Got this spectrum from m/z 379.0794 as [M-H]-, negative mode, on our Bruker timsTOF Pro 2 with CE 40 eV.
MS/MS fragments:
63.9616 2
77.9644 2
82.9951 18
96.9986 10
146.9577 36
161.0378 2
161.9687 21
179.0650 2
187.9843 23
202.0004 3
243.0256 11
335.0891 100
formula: C17H20N2O4S2
smiles: c1ccc(C(C(=O)O)N2CCC(NS(=O)(=O)c3cccs3)CC2)cc1
